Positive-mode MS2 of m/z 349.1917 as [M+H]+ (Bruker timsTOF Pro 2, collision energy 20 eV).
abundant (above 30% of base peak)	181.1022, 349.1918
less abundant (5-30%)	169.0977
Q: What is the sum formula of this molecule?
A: C22H24N2O2
Q: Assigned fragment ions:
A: 181.1022 C14H13+, 169.0977 C8H13N2O2+
Q: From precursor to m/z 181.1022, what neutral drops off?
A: C8H12N2O2
Q: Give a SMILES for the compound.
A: Cc1noc(C)c1CCC(=O)NC(C)(c1ccccc1)c1ccccc1
Q: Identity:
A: 3-(3,5-dimethyl-1,2-oxazol-4-yl)-N-(1,1-diphenylethyl)propanamide
